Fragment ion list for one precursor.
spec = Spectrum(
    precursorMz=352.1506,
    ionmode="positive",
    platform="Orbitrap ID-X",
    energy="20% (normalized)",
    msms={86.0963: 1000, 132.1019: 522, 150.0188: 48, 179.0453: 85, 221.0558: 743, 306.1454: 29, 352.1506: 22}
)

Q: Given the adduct [M+H]+, what is the neutral mass? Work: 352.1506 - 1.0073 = 351.1433 Da.
33 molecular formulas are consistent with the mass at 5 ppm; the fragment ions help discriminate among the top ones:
C15H27FNO3PS 0.0 ppm, 98%
C16H27ClFNO2S -0.5 ppm, 95%
C16H21N3O6 +0.8 ppm, 100%
C14H23F2N3O3S +1.4 ppm, 95%
C13H25ClF3NO4 +2.6 ppm, 93%
Fragment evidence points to C16H21N3O6; deviation +0.8 ppm, 8 rings plus double bonds.
Product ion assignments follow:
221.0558 C10H9N2O4+, loss of C6H13NO2
179.0453 C8H7N2O3+, loss of C8H15NO3
150.0188 C7H4NO3+, loss of C9H18N2O3
132.1019 C6H14NO2+, loss of C10H8N2O4
86.0963 C5H12N+, loss of C11H10N2O6; leucine/isoleucine immonium
Matched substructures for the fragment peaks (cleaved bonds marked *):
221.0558 *C(=O)CCNC(=O)c1ccc([N+](=O)[O-])cc1
179.0453 *CNC(=O)c1ccc([N+](=O)[O-])cc1
150.0188 *C(=O)c1ccc([N+](=O)[O-])cc1
132.1019 *NC(CC(C)C)C(=O)O
Assigned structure c1cc([N+](=O)[O-])ccc1C(=O)NCCC(=O)NC(CC(C)C)C(=O)O; molecular formula C16H21N3O6.
